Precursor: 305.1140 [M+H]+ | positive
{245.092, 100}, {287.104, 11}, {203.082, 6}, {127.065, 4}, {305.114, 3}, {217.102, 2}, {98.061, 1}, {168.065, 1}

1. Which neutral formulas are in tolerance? C15H16N2O5 (+2.6 ppm), C13H21FN2OS2 (-4.0 ppm), C8H19ClF2N6S (+6.2 ppm), C16H17FN2OS (+7.1 ppm), C10H14F2N6O3 (-9.3 ppm); 49 CHNOPSFCl formulas within 10 ppm
2. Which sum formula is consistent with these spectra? C15H16N2O5
3. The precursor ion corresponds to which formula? C15H17N2O5+
4. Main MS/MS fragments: 287.104 C15H15N2O4+, 245.092 C13H13N2O3+, 203.082 C11H11N2O2+, 127.065 C6H9NO2+
5. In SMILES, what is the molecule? N#Cc1ccc(OCC(=O)N2CCOCC2CC(=O)O)cc1
6. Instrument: Bruker timsTOF Pro 2
7. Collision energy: 20 eV
